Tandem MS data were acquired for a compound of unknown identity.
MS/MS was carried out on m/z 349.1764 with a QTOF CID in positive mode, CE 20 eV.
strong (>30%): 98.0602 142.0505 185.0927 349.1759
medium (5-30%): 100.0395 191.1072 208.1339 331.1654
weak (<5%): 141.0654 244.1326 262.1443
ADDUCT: [M+H]+
FORMULA: C18H24N2O5
SMILES: CC1(C)Cc2cccc(OCCNC(=O)CCN3CCOC3=O)c2O1
NAME: N-{2-[(2,2-dimethyl-2,3-dihydro-1-benzofuran-7-yl)oxy]ethyl}-3-(2-oxo-1,3-oxazolidin-3-yl)propanamide
